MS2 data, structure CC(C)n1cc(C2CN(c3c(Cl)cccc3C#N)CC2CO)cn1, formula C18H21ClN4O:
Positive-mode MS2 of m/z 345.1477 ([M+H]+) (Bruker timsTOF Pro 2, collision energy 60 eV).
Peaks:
165.0217; 1.00 C8H6ClN2+ | 138.0108; 0.51 C7H5ClN+ | 81.0454; 0.30 C4H5N2+ | 220.0873; 0.24 | 102.0344; 0.20 C7H4N+ | 80.0500; 0.18 C5H6N+ | 121.0764; 0.17 C7H9N2+ | 163.0070; 0.14 C8H4ClN2+ | 94.0656; 0.14 C6H8N+ | 164.0265; 0.09 C9H7ClN+ | 111.0002; 0.09 C6H4Cl+ | 107.0611; 0.08 C6H7N2+ | 193.0778; 0.08 | 179.0377; 0.08 C9H8ClN2+ | 129.0476; 0.08 | 105.0451; 0.07 C6H5N2+.
